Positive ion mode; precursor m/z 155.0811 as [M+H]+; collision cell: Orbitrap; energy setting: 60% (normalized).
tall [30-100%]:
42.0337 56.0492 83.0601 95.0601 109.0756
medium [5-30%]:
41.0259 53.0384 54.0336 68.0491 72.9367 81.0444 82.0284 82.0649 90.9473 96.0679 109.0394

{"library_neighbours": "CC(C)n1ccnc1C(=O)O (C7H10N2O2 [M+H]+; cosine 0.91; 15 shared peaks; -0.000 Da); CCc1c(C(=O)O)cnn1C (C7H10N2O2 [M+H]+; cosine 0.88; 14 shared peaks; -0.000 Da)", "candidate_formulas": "C7H10N2O2 (-2.6 ppm)", "formula": "C7H10N2O2", "precursor_ion": "C7H11N2O2+", "groups": "carboxylic acid; pyrazole", "smiles": "CCc1nn(C)cc1C(=O)O"}
